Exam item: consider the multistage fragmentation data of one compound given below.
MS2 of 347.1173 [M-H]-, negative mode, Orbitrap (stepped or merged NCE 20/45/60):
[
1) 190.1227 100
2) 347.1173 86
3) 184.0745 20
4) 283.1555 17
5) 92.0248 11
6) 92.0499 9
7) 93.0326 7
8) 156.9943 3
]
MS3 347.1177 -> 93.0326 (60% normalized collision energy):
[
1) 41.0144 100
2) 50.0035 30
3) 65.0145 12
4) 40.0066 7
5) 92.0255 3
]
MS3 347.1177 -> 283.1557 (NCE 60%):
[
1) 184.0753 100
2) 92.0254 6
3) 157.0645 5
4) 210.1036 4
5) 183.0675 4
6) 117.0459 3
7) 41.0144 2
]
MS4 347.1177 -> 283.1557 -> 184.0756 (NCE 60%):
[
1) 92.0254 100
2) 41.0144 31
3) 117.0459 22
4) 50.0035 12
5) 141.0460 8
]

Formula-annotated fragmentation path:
C16H19N4O3S- -(C12H16NO3S)-> C4H3N3-
Which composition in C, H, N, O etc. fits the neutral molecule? C16H20N4O3S
Molecular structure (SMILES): CCC(C)(C)C(=O)Nc1ccc(S(=O)(=O)Nc2ncccn2)cc1
